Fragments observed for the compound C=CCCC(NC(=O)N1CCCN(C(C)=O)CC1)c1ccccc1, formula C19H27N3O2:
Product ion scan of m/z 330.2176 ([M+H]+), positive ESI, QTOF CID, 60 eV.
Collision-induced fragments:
#mz I(rel) label
127.087 0.22 C6H11N2O+
117.070 0.02 C9H9+
101.108 0.12 C5H13N2+
100.076 0.06 C5H10NO+
99.092 0.02 C5H11N2+
99.055 0.03 C4H7N2O+
91.055 1.00 C7H7+
84.081 0.10 C5H10N+
65.039 0.03 C5H5+
